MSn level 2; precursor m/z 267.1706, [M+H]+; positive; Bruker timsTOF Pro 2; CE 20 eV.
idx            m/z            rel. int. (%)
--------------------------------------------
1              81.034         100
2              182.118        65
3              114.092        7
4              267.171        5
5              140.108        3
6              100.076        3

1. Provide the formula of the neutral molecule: C14H22N2O3
2. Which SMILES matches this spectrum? CC(C)NC(=O)N(Cc1ccco1)CC1CCCO1
